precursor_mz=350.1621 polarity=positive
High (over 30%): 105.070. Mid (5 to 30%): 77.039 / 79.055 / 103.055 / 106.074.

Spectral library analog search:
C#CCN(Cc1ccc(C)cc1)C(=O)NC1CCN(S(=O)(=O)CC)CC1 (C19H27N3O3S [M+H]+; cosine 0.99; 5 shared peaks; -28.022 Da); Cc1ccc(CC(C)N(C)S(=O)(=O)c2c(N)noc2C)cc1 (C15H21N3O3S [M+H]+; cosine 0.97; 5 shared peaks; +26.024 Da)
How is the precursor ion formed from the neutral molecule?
[M+H]+
Exact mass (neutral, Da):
349.1539
Elemental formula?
C19H19N5O2
What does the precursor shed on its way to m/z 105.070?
C11H11N5O2
Putative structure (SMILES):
Cc1cccc(Cn2nccc2NC(=O)C(=O)NCc2cccnc2)c1
Instrument:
Bruker timsTOF Pro 2
Collision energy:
40 eV
CCS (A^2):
193.3
